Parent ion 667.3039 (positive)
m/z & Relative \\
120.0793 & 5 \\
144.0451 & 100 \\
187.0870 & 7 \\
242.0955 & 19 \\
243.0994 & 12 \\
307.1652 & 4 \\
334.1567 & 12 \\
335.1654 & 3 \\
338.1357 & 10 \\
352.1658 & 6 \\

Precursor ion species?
[2M+H]+
Provide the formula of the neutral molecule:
C20H19N3O2
Annotate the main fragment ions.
334.1567 C20H20N3O2+, 187.0870 C11H11N2O+, 144.0451 C9H6NO+
How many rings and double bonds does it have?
13
What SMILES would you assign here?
Cc1ccccc1C1C(=O)NCCN1C(=O)c1cccc(CC#N)c1
Instrument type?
Bruker timsTOF Pro 2
Energy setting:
40 eV
Collision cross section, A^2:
258.2
